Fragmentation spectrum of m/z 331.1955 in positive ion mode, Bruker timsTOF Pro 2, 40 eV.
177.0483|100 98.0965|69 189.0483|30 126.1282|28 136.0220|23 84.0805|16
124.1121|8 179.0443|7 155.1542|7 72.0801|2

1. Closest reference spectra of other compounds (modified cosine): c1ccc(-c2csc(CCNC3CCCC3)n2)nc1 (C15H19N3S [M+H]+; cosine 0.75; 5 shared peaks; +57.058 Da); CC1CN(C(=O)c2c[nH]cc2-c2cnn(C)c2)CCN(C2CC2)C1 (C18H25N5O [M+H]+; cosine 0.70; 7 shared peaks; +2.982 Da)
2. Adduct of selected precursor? [M+H]+
3. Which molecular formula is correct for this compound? C18H26N4S
4. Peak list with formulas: 189.0483 C10H9N2S+, 177.0483 C9H9N2S+, 155.1542 C9H19N2+, 136.0220 C7H6NS+, 126.1282 C8H16N+, 124.1121 C8H14N+, 98.0965 C6H12N+, 84.0805 C5H10N+
5. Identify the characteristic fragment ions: 84.0805 = tetrahydropyridinium (piperidine type)
6. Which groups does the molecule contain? secondary amine; tertiary amine; pyridine; piperidine; thiazole
7. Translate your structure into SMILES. CC(C)N1CCC(NCCc2nc(-c3ccccn3)cs2)CC1
8. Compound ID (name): 1-(propan-2-yl)-N-{2-[4-(pyridin-2-yl)-1,3-thiazol-2-yl]ethyl}piperidin-4-amine
